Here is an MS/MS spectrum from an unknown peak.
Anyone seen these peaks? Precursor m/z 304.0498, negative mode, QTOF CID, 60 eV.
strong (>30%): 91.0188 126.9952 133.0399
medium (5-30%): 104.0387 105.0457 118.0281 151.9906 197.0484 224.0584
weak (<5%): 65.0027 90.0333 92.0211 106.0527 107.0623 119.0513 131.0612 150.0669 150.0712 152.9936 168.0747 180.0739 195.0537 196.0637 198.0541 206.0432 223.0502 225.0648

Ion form [M-H]-; neutral M computed as 304.0498 + 1.0073 = 305.0571.
formula_candidates=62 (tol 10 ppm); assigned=C14H12ClN3O3; error=+1.2 ppm; rdbe=10
My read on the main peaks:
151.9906 C7H3ClNO-, loss of C7H8N2O2
133.0399 C7H5N2O-, loss of C7H6ClNO2
126.9952 C6H4ClO-, loss of C8H7N3O2
118.0281 C7H4NO-, loss of C7H7ClN2O2
105.0457 C6H5N2-, loss of C8H6ClNO3
104.0387 C6H4N2-, loss of C8H7ClNO3
91.0188 C6H3O-, loss of C8H8ClN3O2
Q: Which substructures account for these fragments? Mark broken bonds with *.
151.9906 *NC(=O)c1c(*)cccc1Cl
133.0399 *c1ccc(NC(N)=O)cc1
126.9952 *c1c(O)cccc1Cl
105.0457 *Nc1ccc(N*)cc1
The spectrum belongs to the C14H12ClN3O3 compound NC(=O)Nc1ccc(NC(=O)c2c(O)cccc2Cl)cc1.
